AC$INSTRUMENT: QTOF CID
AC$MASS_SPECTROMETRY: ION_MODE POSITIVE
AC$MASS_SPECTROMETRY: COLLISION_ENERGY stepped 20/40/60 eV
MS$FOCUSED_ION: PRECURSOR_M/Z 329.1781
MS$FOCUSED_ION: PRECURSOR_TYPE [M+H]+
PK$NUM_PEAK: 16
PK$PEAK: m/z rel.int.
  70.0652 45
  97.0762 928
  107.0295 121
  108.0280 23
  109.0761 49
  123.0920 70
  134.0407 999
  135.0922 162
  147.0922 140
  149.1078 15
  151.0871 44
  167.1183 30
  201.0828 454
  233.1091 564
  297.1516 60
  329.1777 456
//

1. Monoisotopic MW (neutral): 328.1699
2. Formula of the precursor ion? C18H22FN4O+
3. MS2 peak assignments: 233.1091 C13H14FN2O+, 201.0828 C12H10FN2+, 147.0922 C9H11N2+, 135.0922 C8H11N2+, 134.0407 C8H5FN+, 123.0920 C7H11N2+, 107.0295 C7H4F+, 97.0762 C5H9N2+
4. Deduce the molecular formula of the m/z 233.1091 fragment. C13H14FN2O+
5. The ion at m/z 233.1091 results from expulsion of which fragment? C5H8N2
6. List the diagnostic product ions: 70.0652 = pyrrolinium (proline/pyrrolidine immonium)
7. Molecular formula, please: C18H21FN4O
8. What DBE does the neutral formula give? 10
9. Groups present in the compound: methoxy, tertiary amine, nitrile, benzene ring, pyrrolidine, imidazole, aryl fluoride
10. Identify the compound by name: 4-{[(2S,4R)-2-(4,5-dimethyl-1H-imidazol-2-yl)-4-methoxypyrrolidin-1-yl]methyl}-2-fluorobenzonitrile
11. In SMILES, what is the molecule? COC1CC(c2nc(C)c(C)[nH]2)N(Cc2ccc(C#N)c(F)c2)C1
